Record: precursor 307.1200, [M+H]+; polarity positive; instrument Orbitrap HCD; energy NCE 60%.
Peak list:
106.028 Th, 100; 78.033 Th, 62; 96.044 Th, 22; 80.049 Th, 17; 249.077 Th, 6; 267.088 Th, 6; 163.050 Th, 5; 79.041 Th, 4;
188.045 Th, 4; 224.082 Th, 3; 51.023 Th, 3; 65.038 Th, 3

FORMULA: C17H14N4O2
SMILES: O=C(Nc1ccc2ncn(C3CC3)c(=O)c2c1)c1cccnc1
